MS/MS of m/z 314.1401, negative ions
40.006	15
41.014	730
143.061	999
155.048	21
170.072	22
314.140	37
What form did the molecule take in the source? [M-H]-. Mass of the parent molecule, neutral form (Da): 315.1484. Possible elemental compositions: C12H27Cl2N3O2 (-2.1 ppm), C15H22FNO5 (-2.6 ppm), C19H17N5 (-3.2 ppm); 16 CHNOPSFCl formulas within 5 ppm. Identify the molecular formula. C19H17N5. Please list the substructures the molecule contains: aniline nitrogen; nitrile; guanidine; benzene ring; pyridine. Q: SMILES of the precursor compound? CC(N=C(NC#N)Nc1cccc2ncccc12)c1ccccc1. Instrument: Orbitrap ID-X. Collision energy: NCE 30%.
